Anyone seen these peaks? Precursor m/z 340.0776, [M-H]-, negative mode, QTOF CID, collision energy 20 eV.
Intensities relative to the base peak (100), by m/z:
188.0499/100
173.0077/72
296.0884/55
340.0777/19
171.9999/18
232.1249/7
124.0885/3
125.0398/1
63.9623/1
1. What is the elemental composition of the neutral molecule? C14H16FN3O4S
2. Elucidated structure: CCc1nn(C)cc1NS(=O)(=O)c1cc(F)c(C)c(C(=O)O)c1
